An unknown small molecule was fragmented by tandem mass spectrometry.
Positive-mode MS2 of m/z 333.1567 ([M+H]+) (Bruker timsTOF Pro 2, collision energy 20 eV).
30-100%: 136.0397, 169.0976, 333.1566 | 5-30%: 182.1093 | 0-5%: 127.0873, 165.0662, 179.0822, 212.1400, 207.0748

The [M+H]+ assignment implies a neutral mass of 333.1567 - 1.0073 = 332.1494 Da.
47 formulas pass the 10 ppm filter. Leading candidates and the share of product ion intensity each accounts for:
C13H21FN4O5 -0.5 ppm, 99%
C14H25N2O5P -2.1 ppm, 99%
C16H20N4O4 +2.9 ppm, 99%
C10H21N8O3P +6.0 ppm, 99%
Equal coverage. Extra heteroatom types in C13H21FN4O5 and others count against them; C16H20N4O4 stands (+2.9 ppm, RDBE 9).
Which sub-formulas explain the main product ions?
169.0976 C8H13N2O2+, loss of C8H8N2O2
136.0397 C7H6NO2+, loss of C9H15N3O2
127.0873 C6H11N2O+, loss of C10H10N2O3
Spectrum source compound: COc1ncccc1C(=O)N1CCOC(c2nnc(C(C)C)o2)C1, C16H20N4O4.
